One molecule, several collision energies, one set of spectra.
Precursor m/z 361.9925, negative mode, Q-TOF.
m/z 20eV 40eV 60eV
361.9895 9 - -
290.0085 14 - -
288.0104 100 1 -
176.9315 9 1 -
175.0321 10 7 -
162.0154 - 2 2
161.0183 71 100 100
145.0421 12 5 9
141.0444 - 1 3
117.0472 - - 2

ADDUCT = [M-H]-
FRAGMENTS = 161.0183 C8H5N2S-
FORMULA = C16H11Cl2N3OS
SMILES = c1(Cl)cc(Cl)ccc1NC(=O)CSc1ncnc2ccccc12
